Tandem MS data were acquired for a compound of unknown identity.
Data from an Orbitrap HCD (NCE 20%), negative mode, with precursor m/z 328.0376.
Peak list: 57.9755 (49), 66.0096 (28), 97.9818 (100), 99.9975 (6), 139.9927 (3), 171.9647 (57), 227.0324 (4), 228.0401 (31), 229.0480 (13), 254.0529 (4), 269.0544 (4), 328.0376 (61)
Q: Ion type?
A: [M-H]-
Q: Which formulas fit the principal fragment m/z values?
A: 171.9647 C4H2N3OS2-, 97.9818 C2N3S-, 57.9755 CNS-
Q: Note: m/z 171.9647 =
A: C4H2N3OS2-
Q: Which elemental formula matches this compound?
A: C11H15N5OS3
Q: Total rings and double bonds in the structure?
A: 7
Q: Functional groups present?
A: amide, aniline nitrogen, thioether, thiazole
Q: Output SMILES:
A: CC(C)(C)c1csc(NC(=O)CSc2nnc(N)s2)n1
